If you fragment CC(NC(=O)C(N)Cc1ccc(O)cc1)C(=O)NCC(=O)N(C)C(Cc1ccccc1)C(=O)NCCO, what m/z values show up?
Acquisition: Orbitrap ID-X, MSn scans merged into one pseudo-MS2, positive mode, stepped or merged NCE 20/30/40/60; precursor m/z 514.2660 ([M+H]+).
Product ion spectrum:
|Ion m/z|Relative intensity|annotation|
|-----|-----|-----|
|219.1133|20|C12H15N2O2+|
|136.0757|49|C8H10NO+|
|134.0964|100|C9H12N+|
|119.0730|41|C8H9N+|
|119.0492|13|C8H7O+|
|118.0652|21|C8H8N+|
|91.0542|41|C7H7+|
|65.0386|12|C5H5+|
